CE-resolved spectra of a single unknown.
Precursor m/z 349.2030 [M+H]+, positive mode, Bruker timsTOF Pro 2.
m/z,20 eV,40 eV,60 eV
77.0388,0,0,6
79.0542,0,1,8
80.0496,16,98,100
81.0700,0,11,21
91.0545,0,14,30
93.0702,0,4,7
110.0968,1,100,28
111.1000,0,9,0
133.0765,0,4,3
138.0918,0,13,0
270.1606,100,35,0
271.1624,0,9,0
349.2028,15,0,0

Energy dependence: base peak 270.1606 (C16H20N3O+) at low CE -> 80.0496 (C5H6N+) at high CE.
Q: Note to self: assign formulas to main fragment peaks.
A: 270.1606 C16H20N3O+; 110.0968 C7H12N+; 91.0545 C7H7+; 81.0700 C6H9+; 80.0496 C5H6N+
Q: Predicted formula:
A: C21H24N4O
Q: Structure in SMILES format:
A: c1ccc(Cc2noc(C34CCCC3CN(Cc3cc[nH]c3)C4)n2)cc1
